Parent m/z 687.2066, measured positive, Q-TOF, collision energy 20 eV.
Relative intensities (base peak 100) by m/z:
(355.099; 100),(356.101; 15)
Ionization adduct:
[2M+Na]+
Neutral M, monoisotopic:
332.1085
Neutral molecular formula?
C16H14F2N4O2
